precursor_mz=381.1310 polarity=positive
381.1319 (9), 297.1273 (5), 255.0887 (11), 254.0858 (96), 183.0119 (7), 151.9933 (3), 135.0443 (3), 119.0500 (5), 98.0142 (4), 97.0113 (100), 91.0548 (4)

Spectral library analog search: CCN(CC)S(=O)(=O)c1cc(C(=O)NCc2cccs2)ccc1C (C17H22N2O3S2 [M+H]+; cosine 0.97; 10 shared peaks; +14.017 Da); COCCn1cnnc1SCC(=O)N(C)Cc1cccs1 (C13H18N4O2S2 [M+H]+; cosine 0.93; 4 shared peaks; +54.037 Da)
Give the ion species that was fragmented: [M+H]+
Molecular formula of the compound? C18H24N2O3S2
Formula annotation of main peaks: 297.1273 C14H21N2O3S+, 254.0858 C12H16NO3S+, 183.0119 C8H7O3S+, 119.0500 C8H7O+, 97.0113 C5H5S+
Structural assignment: c1(C)ccc(C(=O)N(C)Cc2cccs2)cc1S(=O)(=O)N(CC)CC
What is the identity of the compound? 3-(diethylsulfamoyl)-N,4-dimethyl-N-[(thiophen-2-yl)methyl]benzamide
Instrument: Bruker timsTOF Pro 2
Which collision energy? stepped 20/40/60 eV
Collision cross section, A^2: 189.0
